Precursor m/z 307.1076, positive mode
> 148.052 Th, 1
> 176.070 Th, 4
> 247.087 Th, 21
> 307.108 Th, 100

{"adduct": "[M+H]+", "neutral_mass": "306.1004", "candidate_formulas": "C18H14N2O3 (-0.4 ppm), C8H12F2N8O3 (+0.9 ppm), C12H15N6O2P (+3.0 ppm), C12H20Cl2N4O (-3.6 ppm), C11H11FN8O2 (+4.7 ppm); 25 CHNOPSFCl formulas within 5 ppm", "formula": "C18H14N2O3", "fragments": "247.087 C16H11N2O+", "smiles": "COC(=O)Cn1nc(-c2ccccc2)c2oc3ccccc3c21", "instrument": "Orbitrap ID-X", "collision_energy": "20% (normalized)"}
